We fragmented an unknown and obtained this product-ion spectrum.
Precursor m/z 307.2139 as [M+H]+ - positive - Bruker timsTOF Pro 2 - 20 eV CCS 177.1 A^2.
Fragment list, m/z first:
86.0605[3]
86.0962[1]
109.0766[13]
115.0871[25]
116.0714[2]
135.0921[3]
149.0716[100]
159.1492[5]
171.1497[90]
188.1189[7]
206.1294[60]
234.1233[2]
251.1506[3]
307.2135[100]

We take [M+H]+, so the intact neutral weighs 307.2139 - 1.0073 = 306.2066 Da.
Within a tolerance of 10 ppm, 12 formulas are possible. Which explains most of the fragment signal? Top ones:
C13H27FN4O3 -0.3 ppm, 40%
C16H26N4O2 +3.4 ppm, 100%
C11H27ClN8 +6.2 ppm, 53%
C9H23FN10O +8.5 ppm, 66%
On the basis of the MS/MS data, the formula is C16H26N4O2 (+3.4 ppm; 6 rings and double bonds).
Taking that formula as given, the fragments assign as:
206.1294 C11H16N3O+, loss of C5H11NO
188.1189 C11H14N3+, loss of C5H13NO2
171.1497 C9H19N2O+, loss of C7H8N2O
159.1492 C8H19N2O+, loss of C8H8N2O
149.0716 C8H9N2O+, loss of C8H18N2O
115.0871 C5H11N2O+, loss of C11H16N2O
109.0766 C6H9N2+, loss of C10H18N2O2
Which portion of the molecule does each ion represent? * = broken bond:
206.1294 *C(C)N(C)CC(=O)Nc1cccc(C)n1
171.1497 *CN(C)C(C)C(=O)NC(C)(C)C
159.1492 *N(C)C(C)C(=O)NC(C)(C)C
149.0716 *CC(=O)Nc1cccc(C)n1
This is N-tert-butyl-2-[methyl({[(6-methylpyridin-2-yl)carbamoyl]methyl})amino]propanamide (C16H26N4O2): Cc1cccc(NC(=O)CN(C)C(C)C(=O)NC(C)(C)C)n1
